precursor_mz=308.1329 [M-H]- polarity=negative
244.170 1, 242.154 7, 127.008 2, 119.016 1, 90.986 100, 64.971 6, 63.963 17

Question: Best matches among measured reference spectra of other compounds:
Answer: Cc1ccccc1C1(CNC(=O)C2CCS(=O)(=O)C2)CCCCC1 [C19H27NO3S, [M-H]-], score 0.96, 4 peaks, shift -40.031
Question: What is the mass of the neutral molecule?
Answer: 309.1399
Question: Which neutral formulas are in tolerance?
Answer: C16H23NO3S (+1.0 ppm), C14H25F2NS2 (+1.7 ppm), C12H22F2N3O2P (-5.2 ppm), C12H19N7OS (+9.7 ppm); 27 CHNOPSFCl formulas within 10 ppm
Question: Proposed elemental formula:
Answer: C16H23NO3S
Question: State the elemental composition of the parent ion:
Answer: C16H22NO3S-
Question: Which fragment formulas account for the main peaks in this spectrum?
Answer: 242.154 C16H20NO-, 90.986 C2H3O2S-, 63.963 O2S-
Question: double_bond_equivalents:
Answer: 6
Question: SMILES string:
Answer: Cc1ccccc1C(C)(C)CNC(=O)C1CCS(=O)(=O)C1
Question: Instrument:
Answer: Bruker timsTOF Pro 2
Question: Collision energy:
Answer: 40 eV
Question: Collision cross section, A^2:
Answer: 175.7
